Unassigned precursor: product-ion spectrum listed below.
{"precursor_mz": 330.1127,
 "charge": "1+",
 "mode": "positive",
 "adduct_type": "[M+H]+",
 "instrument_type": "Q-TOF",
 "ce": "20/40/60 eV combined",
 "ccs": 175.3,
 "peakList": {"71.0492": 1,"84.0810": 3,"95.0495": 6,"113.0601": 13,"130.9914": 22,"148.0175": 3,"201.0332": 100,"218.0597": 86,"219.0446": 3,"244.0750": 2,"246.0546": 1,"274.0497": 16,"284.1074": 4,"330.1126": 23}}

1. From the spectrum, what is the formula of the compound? C13H19N3O5S
2. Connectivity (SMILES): C=C(C)CC(NS(=O)(=O)c1cnn(C2CCOC2)c1)C(=O)O
